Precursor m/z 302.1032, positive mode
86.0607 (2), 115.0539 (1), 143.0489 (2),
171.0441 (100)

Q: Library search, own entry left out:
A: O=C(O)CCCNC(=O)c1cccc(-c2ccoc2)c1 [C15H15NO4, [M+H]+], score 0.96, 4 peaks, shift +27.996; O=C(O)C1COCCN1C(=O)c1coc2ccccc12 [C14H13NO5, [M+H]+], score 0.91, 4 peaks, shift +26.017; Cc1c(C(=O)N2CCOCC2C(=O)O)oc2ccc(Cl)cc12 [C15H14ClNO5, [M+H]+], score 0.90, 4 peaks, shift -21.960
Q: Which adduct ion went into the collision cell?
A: [M+H]+
Q: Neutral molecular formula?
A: C16H15NO5
Q: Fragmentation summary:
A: 171.0441 C11H7O2+
Q: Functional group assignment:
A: carboxylic acid, amide, benzene ring, morpholine, furan
Q: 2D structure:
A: c1cc(C(=O)N2CCOCC2C(=O)O)cc(-c2ccoc2)c1
Q: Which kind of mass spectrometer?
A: Bruker timsTOF Pro 2
Q: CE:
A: 20 eV
Q: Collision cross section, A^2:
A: 251.4
